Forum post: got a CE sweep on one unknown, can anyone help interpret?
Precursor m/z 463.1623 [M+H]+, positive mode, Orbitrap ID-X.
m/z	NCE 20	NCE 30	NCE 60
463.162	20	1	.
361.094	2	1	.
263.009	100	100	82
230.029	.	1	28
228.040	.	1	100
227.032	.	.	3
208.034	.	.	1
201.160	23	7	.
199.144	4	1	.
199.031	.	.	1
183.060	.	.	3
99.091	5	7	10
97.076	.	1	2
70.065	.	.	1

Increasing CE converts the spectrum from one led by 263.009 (C14H9ClFS+) to one led by 228.040 (C14H9FS+).
Fragment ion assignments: 263.009 C14H9ClFS+, 230.029 C14H8ClF+, 228.040 C14H9FS+, 201.160 C10H21N2O2+. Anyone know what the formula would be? C24H28ClFN2O2S. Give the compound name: 1-(2-Chloro-7-fluoro-10,11-dihydrodibenzo(b,f)thiepin-10-yl)-4-(2-(1,3-dioxan-2-yl)ethyl)piperazine. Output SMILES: Fc1ccc2c(c1)Sc1ccc(Cl)cc1CC2N1CCN(CCC2OCCCO2)CC1.
